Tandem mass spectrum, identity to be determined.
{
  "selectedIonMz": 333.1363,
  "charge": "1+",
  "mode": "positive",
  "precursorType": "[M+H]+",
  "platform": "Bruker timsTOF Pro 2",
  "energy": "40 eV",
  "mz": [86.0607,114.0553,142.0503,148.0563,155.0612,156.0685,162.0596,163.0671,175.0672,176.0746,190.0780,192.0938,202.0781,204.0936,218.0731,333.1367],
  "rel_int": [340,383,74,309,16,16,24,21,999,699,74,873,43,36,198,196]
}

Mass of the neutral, [M+H]+ basis: 333.1363 - 1.0073 = 332.1290 Da
Elemental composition C16H17FN4O3 (+1.7 ppm, RDBE 10), picked from 66 formulas within 10 ppm.
Key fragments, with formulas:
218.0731 C11H9FN3O+, loss of C5H9NO2
192.0938 C10H11FN3+, loss of C6H7NO3
190.0780 C10H9FN3+, loss of C6H9NO3
176.0746 C10H9FN2+, loss of C6H9N2O3
175.0672 C10H8FN2+, loss of C6H10N2O3
148.0563 C9H7FN+, loss of C7H11N3O3
142.0503 C6H8NO3+, loss of C10H10FN3
114.0553 C5H8NO2+, loss of C11H10FN3O
86.0607 C4H8NO+, loss of C12H10FN3O2
Matched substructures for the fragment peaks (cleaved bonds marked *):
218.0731 *C(=O)NCc1ccc(-n2ccnc2)c(F)c1
192.0938 *NCc1ccc(-n2ccnc2)c(F)c1
190.0780 *NCc1ccc(-n2ccnc2)c(F)c1
176.0746 *Cc1ccc(-n2ccnc2)c(F)c1
Verdict: O=C(CN1CCOCC1=O)NCc1ccc(-n2ccnc2)c(F)c1 (formula C16H17FN4O3).
A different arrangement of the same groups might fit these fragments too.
